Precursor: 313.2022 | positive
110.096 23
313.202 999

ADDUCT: [M+H]+
NEUTRAL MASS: 312.1950
FORMULA: C18H24N4O
SMILES: CCc1ccc(CCNC(=O)C2CCCc3nnn(C)c32)cc1
INSTRUMENT: Orbitrap ID-X
COLLISION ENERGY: NCE 20
